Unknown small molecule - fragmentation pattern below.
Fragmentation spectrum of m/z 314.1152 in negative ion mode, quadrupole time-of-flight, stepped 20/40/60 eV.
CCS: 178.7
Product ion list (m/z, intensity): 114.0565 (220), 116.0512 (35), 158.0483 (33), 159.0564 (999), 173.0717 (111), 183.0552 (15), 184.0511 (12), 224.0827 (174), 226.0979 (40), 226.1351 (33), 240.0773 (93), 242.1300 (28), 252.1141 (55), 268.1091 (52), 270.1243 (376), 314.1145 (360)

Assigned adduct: [M-H]-. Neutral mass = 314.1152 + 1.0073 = 315.1225 Da.
43 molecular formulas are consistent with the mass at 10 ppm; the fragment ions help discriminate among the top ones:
C16H17N3O4 +1.8 ppm, 88%
C11H18ClN7O2 +4.5 ppm, 73%
C10H18N7O3P +5.1 ppm, 88%
Equal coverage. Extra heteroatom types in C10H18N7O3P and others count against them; C16H17N3O4 stands (+1.8 ppm, RDBE 10).
Can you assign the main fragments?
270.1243 C15H16N3O2-, loss of carbon dioxide (CO2)
252.1141 C15H14N3O-, loss of CH2O3
240.0773 C13H10N3O2-, loss of C3H6O2
224.0827 C13H10N3O-, loss of C3H6O3
173.0717 C10H9N2O-, loss of C6H7NO3
159.0564 C9H7N2O-, loss of C7H9NO3
114.0565 C5H8NO2-, loss of C11H8N2O2
Annotated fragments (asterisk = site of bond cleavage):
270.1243 *C1CCCN1C(=O)Cn1cnc2c(C)cccc2c1=O
240.0773 *CCN(*)C(=O)Cn1cnc2c(C)cccc2c1=O
173.0717 *Cn1cnc2c(C)cccc2c1=O
159.0564 *n1cnc2c(C)cccc2c1=O
Output: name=(2R)-1-[2-(8-methyl-4-oxo-3,4-dihydroquinazolin-3-yl)acetyl]pyrrolidine-2-carboxylic acid; formula=C16H17N3O4; smiles=Cc1cccc2c(=O)n(CC(=O)N3CCCC3C(=O)O)cnc12
